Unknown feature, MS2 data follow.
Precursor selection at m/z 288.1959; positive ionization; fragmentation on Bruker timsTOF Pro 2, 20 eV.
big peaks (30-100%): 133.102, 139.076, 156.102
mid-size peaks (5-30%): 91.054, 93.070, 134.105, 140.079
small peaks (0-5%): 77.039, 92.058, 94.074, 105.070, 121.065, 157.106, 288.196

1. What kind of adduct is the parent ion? [M+H]+
2. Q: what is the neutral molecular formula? C18H25NO2
3. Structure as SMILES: CCC(C)(NC(=O)C1CC12CCOCC2)c1ccccc1
4. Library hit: N-(2-phenylbutan-2-yl)-6-oxaspiro[2.5]octane-1-carboxamide
